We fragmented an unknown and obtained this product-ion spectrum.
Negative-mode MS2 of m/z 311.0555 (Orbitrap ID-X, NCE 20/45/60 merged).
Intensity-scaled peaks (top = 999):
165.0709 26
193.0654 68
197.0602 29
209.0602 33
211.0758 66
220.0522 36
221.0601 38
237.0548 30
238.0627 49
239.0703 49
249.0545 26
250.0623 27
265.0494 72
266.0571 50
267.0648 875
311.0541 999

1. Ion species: [M-H]-
2. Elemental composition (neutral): C17H12O6
3. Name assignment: KS IV
4. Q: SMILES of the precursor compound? O=C(O)c1cc(-c2ccc(O)c(O)c2)c2cc(O)c(O)cc2c1
